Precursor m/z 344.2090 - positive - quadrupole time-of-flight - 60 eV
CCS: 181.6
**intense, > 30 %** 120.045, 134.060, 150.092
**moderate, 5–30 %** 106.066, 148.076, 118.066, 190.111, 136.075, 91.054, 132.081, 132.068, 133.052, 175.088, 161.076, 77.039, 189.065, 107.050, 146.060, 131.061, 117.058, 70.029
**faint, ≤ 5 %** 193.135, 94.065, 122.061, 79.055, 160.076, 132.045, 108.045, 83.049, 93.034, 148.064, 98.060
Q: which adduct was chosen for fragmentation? [M+H]+. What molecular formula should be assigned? C18H25N5O2. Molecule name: 1-[4-(2-methoxyphenyl)piperazin-1-yl]-3-methyl-2-(1H-1,2,4-triazol-1-yl)butan-1-one. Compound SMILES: COc1ccccc1N1CCN(C(=O)C(C(C)C)n2cncn2)CC1.
